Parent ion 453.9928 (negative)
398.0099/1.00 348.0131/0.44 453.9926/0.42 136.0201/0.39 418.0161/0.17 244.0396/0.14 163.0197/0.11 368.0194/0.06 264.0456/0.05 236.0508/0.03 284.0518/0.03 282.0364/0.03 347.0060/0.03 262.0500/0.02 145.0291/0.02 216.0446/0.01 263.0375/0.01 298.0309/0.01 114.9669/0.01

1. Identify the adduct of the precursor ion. [M+Cl]-
2. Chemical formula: C17H10F5NO4S
3. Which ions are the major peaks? 418.0161 C17H9F5NO4S-, 398.0099 C17H8F4NO4S-, 368.0194 C16H9F3NO4S-, 284.0518 C16H8F2NO2-, 282.0364 C16H6F2NO2-, 163.0197 C9H4FO2-, 136.0201 C7H3FNO-
4. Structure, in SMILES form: N#Cc1cc(F)cc(Oc2ccc(S(=O)(=O)C(F)F)c3c2CC(F)(F)C3O)c1
5. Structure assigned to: (Rac)-PT2399
6. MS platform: Orbitrap ID-X
7. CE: NCE 15/20/60 merged
